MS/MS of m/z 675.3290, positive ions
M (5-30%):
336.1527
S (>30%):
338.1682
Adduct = [2M+H]+
Neutral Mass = 337.1602
Formula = C17H21F2N3O2
Instrument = Bruker timsTOF Pro 2
Collision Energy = 20 eV
Ccs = 259.7
